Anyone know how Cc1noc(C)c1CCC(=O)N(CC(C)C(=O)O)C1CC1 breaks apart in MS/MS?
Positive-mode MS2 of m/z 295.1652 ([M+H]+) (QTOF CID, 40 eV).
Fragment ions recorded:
70.065	30.5 (C4H8N+)
82.065	5.9 (C5H8N+)
106.065	12.4 (C7H8N+)
110.060	100.0 (C6H8NO+)
126.093	18.3 (C7H12NO+)
144.102	14.4 (C7H14NO2+)
152.073	15.7 (C8H10NO2+)
Collision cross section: 161.7
